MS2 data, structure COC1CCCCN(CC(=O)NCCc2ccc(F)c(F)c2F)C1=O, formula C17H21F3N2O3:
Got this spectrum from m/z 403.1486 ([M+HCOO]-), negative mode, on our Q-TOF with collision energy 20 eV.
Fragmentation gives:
strong (>30%): 154.047 [C8H6F2N-] 337.137 [C17H19F2N2O3-] 357.143 [C17H20F3N2O3-]
medium (5-30%): 182.082 [C9H12NO3-] 317.130 [C17H18FN2O3-]
weak (<5%): 202.088 338.135
